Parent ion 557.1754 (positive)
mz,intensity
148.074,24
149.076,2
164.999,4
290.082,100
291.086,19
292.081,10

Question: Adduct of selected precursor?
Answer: [2M+Na]+
Question: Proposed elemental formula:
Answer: C13H17NO3S
Question: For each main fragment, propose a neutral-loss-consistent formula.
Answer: 290.082 C13H17NNaO3S+, 148.074 C7H11NNaO+
Question: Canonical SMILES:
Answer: Cc1cscc1C(=O)N(CC(C)C(=O)O)C1CC1
Question: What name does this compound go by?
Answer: 3-[N-cyclopropyl-1-(4-methylthiophen-3-yl)formamido]-2-methylpropanoic acid
Question: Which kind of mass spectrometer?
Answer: Bruker timsTOF Pro 2
Question: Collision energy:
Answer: 40 eV
Question: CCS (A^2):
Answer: 219.7
